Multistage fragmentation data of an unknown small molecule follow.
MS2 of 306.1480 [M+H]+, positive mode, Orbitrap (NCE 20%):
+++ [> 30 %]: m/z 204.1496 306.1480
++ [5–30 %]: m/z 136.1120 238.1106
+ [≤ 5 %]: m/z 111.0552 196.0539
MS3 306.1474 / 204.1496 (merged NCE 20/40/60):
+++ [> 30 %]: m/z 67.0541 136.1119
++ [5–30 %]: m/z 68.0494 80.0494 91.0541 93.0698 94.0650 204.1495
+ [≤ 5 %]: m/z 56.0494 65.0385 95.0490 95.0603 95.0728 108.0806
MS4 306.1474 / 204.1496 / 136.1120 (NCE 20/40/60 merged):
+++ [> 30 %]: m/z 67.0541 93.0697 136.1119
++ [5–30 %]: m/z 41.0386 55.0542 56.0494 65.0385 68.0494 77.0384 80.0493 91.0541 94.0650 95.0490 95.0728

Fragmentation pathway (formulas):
C15H21ClN5+, minus C3H3ClN2 gives C12H18N3+, minus C3H4N2 gives C9H14N+
Q: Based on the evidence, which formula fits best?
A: C15H20ClN5
Q: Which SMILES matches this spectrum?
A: n1cccn1CCN1C2CCC1CC(n1cc(Cl)cn1)C2
